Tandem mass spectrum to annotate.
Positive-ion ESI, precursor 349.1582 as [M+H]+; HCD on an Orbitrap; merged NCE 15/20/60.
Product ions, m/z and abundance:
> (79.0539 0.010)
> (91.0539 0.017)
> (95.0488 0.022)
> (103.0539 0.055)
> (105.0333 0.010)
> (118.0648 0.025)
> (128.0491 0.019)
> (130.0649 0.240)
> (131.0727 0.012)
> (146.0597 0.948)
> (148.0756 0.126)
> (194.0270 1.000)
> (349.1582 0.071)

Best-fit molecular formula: C18H24N2O3S. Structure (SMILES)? Cn1cc(S(=O)(=O)NC(=O)CCCC2CCCC2)c2ccccc21.
